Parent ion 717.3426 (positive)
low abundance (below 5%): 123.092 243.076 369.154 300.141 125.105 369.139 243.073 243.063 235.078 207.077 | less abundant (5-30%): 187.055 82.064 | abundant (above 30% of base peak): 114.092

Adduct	[2M+H]+
Formula	C15H26N4O4S
Fragments	123.092 C7H11N2+, 114.092 C6H12NO+, 82.064 C5H8N+
Name	1-[(1-ethyl-3,5-dimethyl-1H-pyrazol-4-yl)sulfonyl]-2-(methoxymethyl)-N-methylpyrrolidine-2-carboxamide
Smiles	CCn1nc(C)c(S(=O)(=O)N2CCCC2(COC)C(=O)NC)c1C
Instrument	Bruker timsTOF Pro 2
Collision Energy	60 eV
Ccs	266.2
